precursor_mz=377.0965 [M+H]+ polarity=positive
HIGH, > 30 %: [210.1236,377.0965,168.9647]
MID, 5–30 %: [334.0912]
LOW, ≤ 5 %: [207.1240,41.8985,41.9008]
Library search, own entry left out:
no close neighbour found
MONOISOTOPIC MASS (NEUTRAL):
376.0899
Suggest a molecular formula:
C17H21BrN4O
What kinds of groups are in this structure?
amide, tertiary amine, benzene ring, imidazole, aryl bromide
Assigned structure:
c1cc(CNC(=O)c2cn3c(n2)CN(CCC)CC3)ccc1Br
Compound:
N-[(4-BROMOPHENYL)METHYL]-7-PROPYL-5H,6H,7H,8H-IMIDAZO[1,2-A]PYRAZINE-2-CARBOXAMIDE
Instrument:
Orbitrap ID-X
CE:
20% (normalized)
